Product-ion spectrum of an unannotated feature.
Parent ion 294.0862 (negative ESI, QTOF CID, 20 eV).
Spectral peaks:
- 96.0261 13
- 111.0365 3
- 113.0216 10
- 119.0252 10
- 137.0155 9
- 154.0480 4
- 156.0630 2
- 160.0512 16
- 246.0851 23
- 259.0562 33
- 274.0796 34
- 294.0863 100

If [M-H]- is correct, the neutral compound is 294.0862 + 1.0073 = 295.0935 Da.
36 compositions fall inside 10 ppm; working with C14H12F3N3O (+0.8 ppm; RDBE 9).
My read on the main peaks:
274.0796 C14H10F2N3O-, loss of hydrogen fluoride (FH)
259.0562 C13H7F2N3O-, loss of CH4F
246.0851 C13H10F2N3-, loss of CHFO
160.0512 C8H6N3O-, loss of C6H5F3
119.0252 C6H3N2O-, loss of C8H8F3N
Result: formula C14H12F3N3O, SMILES CN(Cc1ccc(F)c(F)c1)C(=O)Nc1ccncc1F
